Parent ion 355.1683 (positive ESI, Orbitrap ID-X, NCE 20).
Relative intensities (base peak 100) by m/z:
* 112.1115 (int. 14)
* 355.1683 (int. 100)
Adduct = [M+H]+
Formula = C17H26N2O4S
Class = Benzene and substituted derivatives / Benzenesulfonyl compounds
Name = Sultopride
Smiles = CCN1CCCC1CNC(=O)c1cc(S(=O)(=O)CC)ccc1OC
